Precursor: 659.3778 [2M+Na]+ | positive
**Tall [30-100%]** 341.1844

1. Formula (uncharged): C18H26N2O3
2. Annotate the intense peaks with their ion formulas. 341.1844 C18H26N2NaO3+
3. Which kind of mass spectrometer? Bruker timsTOF Pro 2
4. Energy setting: 20 eV
5. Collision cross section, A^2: 254.4
